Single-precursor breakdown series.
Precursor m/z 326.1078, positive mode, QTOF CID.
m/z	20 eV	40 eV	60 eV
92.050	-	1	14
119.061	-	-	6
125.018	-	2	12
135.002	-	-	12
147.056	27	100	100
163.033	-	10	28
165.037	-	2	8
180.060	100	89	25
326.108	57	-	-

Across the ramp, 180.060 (C8H10N3S+) is the base peak at the low end and 147.056 (C8H7N2O+) at the high end.
How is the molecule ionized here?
[M+H]+
Exercise: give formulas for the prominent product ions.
180.060 C8H10N3S+; 163.033 C8H7N2S+; 147.056 C8H7N2O+; 135.002 C6H3N2S+
Anyone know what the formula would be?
C16H15N5OS
Suggested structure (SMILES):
CCc1nc(NCc2ccc3[nH]c(=O)[nH]c3c2)c2ccsc2n1
What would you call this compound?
5-[({2-ethylthieno[2,3-d]pyrimidin-4-yl}amino)methyl]-2,3-dihydro-1H-1,3-benzodiazol-2-one
